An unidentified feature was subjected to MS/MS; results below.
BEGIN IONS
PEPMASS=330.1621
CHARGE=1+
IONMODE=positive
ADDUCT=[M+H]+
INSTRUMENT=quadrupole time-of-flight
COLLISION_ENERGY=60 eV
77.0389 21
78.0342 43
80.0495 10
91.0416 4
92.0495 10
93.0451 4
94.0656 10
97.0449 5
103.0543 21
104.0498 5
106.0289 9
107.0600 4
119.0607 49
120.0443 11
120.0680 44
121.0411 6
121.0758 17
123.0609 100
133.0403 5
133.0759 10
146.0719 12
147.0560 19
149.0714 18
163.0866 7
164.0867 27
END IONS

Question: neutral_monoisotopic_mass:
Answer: 329.1540
Question: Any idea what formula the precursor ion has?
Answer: C18H21FN3O2+
Question: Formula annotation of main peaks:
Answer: 123.0609 C8H8F+, 120.0680 C7H8N2+, 119.0607 C7H7N2+, 103.0543 C8H7+, 78.0342 C5H4N+
Question: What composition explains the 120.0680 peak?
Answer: C7H8N2+
Question: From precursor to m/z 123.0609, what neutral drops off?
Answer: C10H13N3O2
Question: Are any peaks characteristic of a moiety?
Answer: 77.0389 = phenyl
Question: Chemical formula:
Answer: C18H20FN3O2
Question: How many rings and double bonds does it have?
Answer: 10
Question: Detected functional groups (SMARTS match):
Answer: amide, benzene ring, pyridine, morpholine, aryl fluoride
Question: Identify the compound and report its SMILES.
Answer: Cc1ccc(CNC(=O)c2ccc(N3CCOCC3)nc2)cc1F
